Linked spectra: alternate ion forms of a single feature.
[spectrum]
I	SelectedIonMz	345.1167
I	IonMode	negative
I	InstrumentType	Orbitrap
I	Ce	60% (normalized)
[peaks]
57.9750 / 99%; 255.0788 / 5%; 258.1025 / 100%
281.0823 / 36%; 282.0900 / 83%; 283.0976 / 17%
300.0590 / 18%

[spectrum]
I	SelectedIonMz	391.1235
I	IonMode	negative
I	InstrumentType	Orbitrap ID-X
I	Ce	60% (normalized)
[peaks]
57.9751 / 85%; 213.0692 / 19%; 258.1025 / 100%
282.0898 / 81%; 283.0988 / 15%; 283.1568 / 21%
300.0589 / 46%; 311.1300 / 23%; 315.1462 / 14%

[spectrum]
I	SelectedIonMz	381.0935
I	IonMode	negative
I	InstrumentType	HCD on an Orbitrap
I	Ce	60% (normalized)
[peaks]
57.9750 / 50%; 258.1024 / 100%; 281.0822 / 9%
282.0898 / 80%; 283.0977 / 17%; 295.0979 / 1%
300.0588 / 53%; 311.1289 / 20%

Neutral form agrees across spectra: 346.1240 from 345.1167 as [M-H]-; 346.1253 from 391.1235 as [M+HCOO]-; 346.1241 from 381.0935 as [M+Cl]-.
Question: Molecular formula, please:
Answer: C20H18N4S
Question: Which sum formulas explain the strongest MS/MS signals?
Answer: from the [M+HCOO]- precursor, 300.0589 C18H10N3S-, 258.1025 C17H12N3-, 57.9751 CNS-
Question: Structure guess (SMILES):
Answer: CCNC(=S)Nc1ccc(-c2nccc3c2[nH]c2ccccc23)cc1
